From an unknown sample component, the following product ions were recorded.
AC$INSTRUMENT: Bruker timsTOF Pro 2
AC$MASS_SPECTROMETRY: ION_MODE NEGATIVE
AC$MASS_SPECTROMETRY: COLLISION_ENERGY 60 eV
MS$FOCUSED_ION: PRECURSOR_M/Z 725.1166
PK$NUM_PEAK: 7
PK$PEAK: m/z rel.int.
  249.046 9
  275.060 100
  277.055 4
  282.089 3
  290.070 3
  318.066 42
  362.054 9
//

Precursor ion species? [2M-H]-
Formula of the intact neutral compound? C16H14ClN3O5
Structure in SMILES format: O=C(NCc1ccc(C(=O)O)o1)c1ccc(Cl)c(N2CCNC2=O)c1
